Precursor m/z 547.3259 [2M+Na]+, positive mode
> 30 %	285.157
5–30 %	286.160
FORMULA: C15H22N2O2
FRAGMENTS: 285.157 C15H22N2NaO2+
INSTRUMENT: Bruker timsTOF Pro 2
COLLISION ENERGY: 20 eV
CCS: 223.5
